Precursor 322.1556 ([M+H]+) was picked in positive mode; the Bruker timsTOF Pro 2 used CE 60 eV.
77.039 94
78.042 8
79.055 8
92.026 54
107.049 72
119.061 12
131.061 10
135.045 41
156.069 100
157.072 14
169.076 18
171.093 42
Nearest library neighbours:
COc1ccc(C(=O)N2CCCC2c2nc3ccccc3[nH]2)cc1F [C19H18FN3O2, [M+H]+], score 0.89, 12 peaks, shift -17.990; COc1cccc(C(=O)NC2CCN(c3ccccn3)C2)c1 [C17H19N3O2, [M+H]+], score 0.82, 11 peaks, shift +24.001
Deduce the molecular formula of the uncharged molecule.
C19H19N3O2
Give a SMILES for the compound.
COc1cccc(C(=O)N2CCCC2c2nc3ccccc3[nH]2)c1
